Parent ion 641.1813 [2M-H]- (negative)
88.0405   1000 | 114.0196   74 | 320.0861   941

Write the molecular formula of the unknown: C12H14F3N3O4. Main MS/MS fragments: 320.0861 C12H13F3N3O4-; 114.0196 C4H4NO3-; 88.0405 C3H6NO2-. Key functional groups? carboxylic acid; urea; pyridine; trifluoromethyl. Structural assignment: O=C(O)CCNC(=O)NCc1cccnc1OCC(F)(F)F. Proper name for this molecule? 3-[({[2-(2,2,2-trifluoroethoxy)pyridin-3-yl]methyl}carbamoyl)amino]propanoic acid. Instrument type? Bruker timsTOF Pro 2. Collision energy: 40 eV. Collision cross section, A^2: 227.6.
